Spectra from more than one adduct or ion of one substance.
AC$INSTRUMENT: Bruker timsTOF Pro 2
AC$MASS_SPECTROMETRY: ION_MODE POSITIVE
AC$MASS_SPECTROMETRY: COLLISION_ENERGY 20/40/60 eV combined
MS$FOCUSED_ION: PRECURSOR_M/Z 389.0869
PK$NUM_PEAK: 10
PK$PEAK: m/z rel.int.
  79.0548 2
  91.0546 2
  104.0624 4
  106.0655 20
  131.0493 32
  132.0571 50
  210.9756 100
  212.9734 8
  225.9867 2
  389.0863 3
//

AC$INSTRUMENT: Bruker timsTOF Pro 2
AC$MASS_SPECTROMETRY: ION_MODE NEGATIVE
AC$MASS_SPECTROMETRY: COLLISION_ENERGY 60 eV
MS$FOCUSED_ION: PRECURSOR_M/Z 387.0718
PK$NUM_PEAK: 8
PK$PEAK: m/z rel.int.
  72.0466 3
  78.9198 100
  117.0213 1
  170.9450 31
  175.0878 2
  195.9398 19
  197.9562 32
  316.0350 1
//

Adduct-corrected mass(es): 388.0796 from 389.0869 as [M+H]+; 388.0791 from 387.0718 as [M-H]-.
{"formula": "C19H21BrN2O2", "fragments": "from the [M-H]- precursor, 197.9562 C7H5BrNO-; 195.9398 C7H3BrNO-; 170.9450 C6H4BrO-; 78.9198 Br-", "smiles": "CC(C(=O)NC1CCOc2ccc(Br)cc21)C(N)c1ccccc1"}
